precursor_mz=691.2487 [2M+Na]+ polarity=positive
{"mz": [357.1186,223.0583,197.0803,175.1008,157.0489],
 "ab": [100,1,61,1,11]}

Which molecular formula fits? C16H14N8O
Determine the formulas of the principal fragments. 357.1186 C16H14N8NaO+, 197.0803 C9H10N4Na+, 157.0489 C6H6N4Na+
Compound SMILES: c1cccn2nc(NC(=O)NCc3nncn3-c3ccccc3)nc12
Instrument: Bruker timsTOF Pro 2
Collision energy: stepped 20/40/60 eV
Collision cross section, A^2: 269.0
